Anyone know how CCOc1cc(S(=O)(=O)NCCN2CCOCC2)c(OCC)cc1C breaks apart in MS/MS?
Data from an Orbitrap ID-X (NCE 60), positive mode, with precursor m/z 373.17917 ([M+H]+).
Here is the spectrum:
strong (>30%): 70.06474 100.07535 114.09101
medium (5-30%): 42.03362 84.08036 95.08516 123.04374 123.08012 139.03877 151.07513 171.01106
weak (<5%): 105.06950
